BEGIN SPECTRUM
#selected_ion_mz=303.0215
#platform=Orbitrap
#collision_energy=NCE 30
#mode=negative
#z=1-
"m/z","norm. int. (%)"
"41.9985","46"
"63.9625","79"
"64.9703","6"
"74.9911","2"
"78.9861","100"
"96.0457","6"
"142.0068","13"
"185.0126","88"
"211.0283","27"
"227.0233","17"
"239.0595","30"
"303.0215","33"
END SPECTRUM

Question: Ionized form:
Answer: [M-H]-
Question: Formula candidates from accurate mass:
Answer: C11H13ClN2O4S (+1.1 ppm), C10H15Cl2FO5 (+2.4 ppm), C13H4N8S (+2.7 ppm); 42 CHNOPSFCl formulas within 5 ppm
Question: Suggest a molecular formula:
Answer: C11H13ClN2O4S
Question: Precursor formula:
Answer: C11H12ClN2O4S-
Question: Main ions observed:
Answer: 185.0126 C7H6ClN2O2-; 78.9861 CH3O2S-; 63.9625 O2S-
Question: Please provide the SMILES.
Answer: COc1ncc(C(=O)NC2CCS(=O)(=O)C2)cc1Cl
